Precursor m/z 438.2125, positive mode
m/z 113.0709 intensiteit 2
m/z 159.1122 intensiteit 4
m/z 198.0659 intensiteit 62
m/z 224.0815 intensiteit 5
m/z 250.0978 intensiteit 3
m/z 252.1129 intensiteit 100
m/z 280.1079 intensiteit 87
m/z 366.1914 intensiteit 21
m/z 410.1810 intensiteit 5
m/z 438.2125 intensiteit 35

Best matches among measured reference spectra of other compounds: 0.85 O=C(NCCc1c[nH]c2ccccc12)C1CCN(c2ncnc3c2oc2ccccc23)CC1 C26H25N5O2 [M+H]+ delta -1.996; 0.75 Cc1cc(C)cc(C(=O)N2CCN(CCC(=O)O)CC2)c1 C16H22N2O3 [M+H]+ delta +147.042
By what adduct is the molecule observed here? [M+H]+
What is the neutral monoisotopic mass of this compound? 437.2063
Formulas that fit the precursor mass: C23H27N5O4 (-2.5 ppm), C15H29ClFN9O3 (-3.1 ppm), C14H34F2N5O4PS (+3.4 ppm); 62 CHNOPSFCl formulas within 5 ppm
Composition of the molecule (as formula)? C23H27N5O4
Resolved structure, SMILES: CCOC(=O)N1CCN(C(=O)C2CCN(c3ncnc4c3oc3ccccc34)CC2)CC1
Which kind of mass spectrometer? Orbitrap ID-X
Energy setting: NCE 45
